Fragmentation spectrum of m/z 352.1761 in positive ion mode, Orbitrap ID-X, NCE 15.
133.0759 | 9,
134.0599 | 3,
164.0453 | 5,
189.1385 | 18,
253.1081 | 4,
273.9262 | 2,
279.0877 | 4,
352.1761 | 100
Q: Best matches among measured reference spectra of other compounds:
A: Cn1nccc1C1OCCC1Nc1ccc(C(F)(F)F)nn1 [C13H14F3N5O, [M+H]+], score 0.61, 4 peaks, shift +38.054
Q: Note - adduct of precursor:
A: [M+H]+
Q: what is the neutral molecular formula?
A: C19H21N5O2
Q: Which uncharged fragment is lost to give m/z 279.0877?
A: C4H11N
Q: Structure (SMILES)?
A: Cc1cc(C(=O)NCC(C)C)ccc1NC(=O)c1ccc2[nH]ncc2n1
